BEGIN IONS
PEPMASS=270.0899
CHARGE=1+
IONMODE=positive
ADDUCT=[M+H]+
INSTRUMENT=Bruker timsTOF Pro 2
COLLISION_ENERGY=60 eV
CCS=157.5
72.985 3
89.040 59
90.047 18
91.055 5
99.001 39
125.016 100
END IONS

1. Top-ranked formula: C13H16ClNO3
2. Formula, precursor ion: C13H17ClNO3+
3. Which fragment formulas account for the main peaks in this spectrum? 125.016 C7H6Cl+, 99.001 C5H4Cl+, 91.055 C7H7+, 90.047 C7H6+, 89.040 C7H5+
4. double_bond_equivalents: 6
5. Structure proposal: COc1ccc(Cl)cc1CN1CCCC1C(=O)O
